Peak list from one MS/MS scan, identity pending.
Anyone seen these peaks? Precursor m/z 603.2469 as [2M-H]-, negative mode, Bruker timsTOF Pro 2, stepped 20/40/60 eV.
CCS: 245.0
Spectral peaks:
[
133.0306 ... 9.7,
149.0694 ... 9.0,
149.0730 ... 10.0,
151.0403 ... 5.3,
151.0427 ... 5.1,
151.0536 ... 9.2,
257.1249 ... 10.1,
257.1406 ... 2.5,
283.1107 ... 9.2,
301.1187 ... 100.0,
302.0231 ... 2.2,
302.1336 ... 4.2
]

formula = C16H18N2O4
smiles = CC(=O)Nc1ccc(NC(=O)C2CC=CCC2C(=O)O)cc1
